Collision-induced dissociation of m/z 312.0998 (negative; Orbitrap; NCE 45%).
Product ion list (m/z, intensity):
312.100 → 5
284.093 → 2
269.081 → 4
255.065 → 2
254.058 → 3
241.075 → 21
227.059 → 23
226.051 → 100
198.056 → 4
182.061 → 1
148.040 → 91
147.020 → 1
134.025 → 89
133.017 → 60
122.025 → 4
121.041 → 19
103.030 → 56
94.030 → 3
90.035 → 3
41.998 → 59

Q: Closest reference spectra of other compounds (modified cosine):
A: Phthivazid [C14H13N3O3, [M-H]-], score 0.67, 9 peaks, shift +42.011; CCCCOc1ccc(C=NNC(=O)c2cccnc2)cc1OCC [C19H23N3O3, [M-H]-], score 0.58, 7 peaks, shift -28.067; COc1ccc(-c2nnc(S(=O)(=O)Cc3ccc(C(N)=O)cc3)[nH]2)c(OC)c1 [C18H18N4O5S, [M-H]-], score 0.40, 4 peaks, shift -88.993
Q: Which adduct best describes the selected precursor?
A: [M-H]-
Q: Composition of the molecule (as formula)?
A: C16H15N3O4
Q: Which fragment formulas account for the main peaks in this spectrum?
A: 148.040 C8H6NO2-; 103.030 C6H3N2-; 41.998 CNO-
Q: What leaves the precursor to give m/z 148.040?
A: C8H8N2O2
Q: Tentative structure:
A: COc1cc(C=NNC(=O)c2ccncc2)ccc1OC(C)=O
